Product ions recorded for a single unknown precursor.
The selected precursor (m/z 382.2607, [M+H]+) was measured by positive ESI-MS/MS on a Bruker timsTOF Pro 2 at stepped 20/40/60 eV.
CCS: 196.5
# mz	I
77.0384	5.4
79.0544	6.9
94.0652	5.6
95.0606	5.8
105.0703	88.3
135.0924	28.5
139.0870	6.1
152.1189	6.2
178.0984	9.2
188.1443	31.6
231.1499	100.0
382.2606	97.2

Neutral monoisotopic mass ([M+H]+): 382.2607 - 1.0073 = 381.2534 Da
Against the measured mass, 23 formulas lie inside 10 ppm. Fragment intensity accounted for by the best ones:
C22H31N5O +1.5 ppm, 100%
C19H32FN5O2 -1.5 ppm, 100%
C20H36N3O2P -2.9 ppm, 100%
C19H35N5OS -7.4 ppm, 100%
Fragment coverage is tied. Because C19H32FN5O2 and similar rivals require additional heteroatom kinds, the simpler C22H31N5O is chosen (+1.5 ppm; RDBE 10).
The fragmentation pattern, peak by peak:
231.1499 C14H19N2O+, loss of C8H13N3
188.1443 C13H18N+, loss of C9H14N4O
178.0984 C9H12N3O+, loss of C13H20N2
152.1189 C8H14N3+, loss of C14H18N2O
135.0924 C8H11N2+, loss of C14H21N3O
105.0703 C8H9+, loss of C14H23N5O
79.0544 C6H7+, loss of C16H25N5O
Fragment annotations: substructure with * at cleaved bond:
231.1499 *C(=O)NC1CCN(CCc2ccccc2)CC1
188.1443 *C1CCN(CCc2ccccc2)CC1
178.0984 *C(=O)N1CCC(c2cnn(C)c2)C1
152.1189 *N1CCC(c2cnn(C)c2)C1
Our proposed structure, Cn1cc(C2CCN(C(=O)NC3CCN(CCc4ccccc4)CC3)C2)cn1, matches the formula C22H31N5O.
